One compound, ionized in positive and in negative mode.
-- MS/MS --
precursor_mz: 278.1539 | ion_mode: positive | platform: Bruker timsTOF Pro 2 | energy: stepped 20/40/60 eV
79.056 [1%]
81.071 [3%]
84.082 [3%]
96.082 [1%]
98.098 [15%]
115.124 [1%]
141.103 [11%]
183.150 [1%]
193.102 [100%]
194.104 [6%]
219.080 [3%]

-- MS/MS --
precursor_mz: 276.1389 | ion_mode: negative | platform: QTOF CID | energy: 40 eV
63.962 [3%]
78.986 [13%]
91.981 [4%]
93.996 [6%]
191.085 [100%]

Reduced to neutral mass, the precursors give 277.1466 from 278.1539 as [M+H]+, 277.1462 from 276.1389 as [M-H]-.
formula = C11H23N3O3S
fragments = from the [M+H]+ precursor, 193.102 C7H17N2O2S+, 141.103 C7H13N2O+, 98.098 C6H12N+, 84.082 C5H10N+, 81.071 C6H9+
name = 2-(methanesulfonamidomethyl)-N-propylpiperidine-1-carboxamide
smiles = O=C(NCCC)N1CCCCC1CNS(C)(=O)=O
